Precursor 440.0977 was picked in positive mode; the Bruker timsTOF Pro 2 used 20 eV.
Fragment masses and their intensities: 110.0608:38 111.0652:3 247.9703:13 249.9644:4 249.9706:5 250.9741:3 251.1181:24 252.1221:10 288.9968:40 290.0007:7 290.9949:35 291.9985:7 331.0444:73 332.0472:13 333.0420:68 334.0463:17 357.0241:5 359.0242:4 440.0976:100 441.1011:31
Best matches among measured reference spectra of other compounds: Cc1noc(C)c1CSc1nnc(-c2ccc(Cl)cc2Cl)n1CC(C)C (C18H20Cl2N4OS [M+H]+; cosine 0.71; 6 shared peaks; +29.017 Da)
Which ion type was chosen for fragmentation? [M+H]+
So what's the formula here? C22H22BrN3O2
Proposed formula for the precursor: C22H23BrN3O2+
Enter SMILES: Cc1ccc(OC2CCN(C(=O)c3cc(C)nc4ccc(Br)cc34)CC2)nc1
